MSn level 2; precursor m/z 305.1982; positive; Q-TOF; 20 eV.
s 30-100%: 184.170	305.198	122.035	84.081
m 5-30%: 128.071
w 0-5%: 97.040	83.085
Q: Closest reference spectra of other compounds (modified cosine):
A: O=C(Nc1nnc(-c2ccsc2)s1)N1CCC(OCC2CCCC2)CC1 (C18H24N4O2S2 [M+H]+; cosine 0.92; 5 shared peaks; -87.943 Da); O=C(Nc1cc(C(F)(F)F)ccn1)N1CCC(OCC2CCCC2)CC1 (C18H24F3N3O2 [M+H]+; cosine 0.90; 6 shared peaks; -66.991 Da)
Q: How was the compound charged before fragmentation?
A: [M+H]+
Q: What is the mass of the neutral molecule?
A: 304.1899
Q: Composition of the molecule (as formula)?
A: C16H24N4O2
Q: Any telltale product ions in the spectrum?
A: 84.081 = tetrahydropyridinium (piperidine type)
Q: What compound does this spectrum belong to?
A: 4-(cyclopentylmethoxy)-N-(pyrimidin-4-yl)piperidine-1-carboxamide
Q: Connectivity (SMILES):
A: O=C(Nc1ccncn1)N1CCC(OCC2CCCC2)CC1
